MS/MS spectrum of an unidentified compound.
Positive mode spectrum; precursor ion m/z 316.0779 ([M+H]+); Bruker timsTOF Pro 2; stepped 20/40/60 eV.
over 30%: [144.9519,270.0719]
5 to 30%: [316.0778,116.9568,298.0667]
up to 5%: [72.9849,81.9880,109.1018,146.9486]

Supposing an [M+H]+ ion, M works out to 316.0779 - 1.0073 = 315.0706 Da.
Elemental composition C14H18ClNO3S (+3.3 ppm, RDBE 6), picked from 60 formulas within 10 ppm.
Proposed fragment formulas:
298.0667 C14H17ClNO2S+, loss of water (H2O)
270.0719 C13H17ClNOS+, loss of formic acid (or H2O + CO) (CH2O2)
144.9519 C5H2ClOS+, loss of C9H17NO2
116.9568 C4H2ClS+, loss of C10H17NO3
Interpreted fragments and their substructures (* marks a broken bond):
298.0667 *C(=O)C(C)(C)C1CCCN(C(=O)c2ccsc2Cl)C1
270.0719 *C(C)(C)C1CCCN(C(=O)c2ccsc2Cl)C1
144.9519 *C(=O)c1ccsc1Cl
116.9568 *c1ccsc1Cl
Annotation: CC(C)(C(=O)O)C1CCCN(C(=O)c2ccsc2Cl)C1, C14H18ClNO3S
